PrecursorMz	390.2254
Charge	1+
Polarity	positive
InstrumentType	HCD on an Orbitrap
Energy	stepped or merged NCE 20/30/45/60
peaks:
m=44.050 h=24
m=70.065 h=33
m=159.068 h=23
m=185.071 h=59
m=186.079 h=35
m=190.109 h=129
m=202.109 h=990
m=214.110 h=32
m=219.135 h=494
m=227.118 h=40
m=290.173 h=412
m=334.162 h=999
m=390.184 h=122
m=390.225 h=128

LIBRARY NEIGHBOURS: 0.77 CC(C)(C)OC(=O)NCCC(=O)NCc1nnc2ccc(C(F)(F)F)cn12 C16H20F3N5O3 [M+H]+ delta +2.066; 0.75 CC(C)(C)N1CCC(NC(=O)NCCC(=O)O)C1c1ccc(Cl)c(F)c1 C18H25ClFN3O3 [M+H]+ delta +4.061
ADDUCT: [M+H]+
NEUTRAL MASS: 389.2175
FORMULA: C18H27N7O3
PRECURSOR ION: C18H28N7O3+
FRAGMENTS: 334.162 C14H20N7O3+; 290.173 C13H20N7O+; 219.135 C10H15N6+; 202.109 C10H12N5+; 190.109 C9H12N5+; 70.065 C4H8N+
NEUTRAL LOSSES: C4H8 (butene) to 334.162, C5H8O2 (a Boc group, as isobutene + CO2) to 290.173
DIAGNOSTIC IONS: 70.065 = pyrrolinium (proline/pyrrolidine immonium)
SMILES: CC(NC(=O)OC(C)(C)C)C(=O)NCc1nnc2ccc(N3CCCC3)nn12
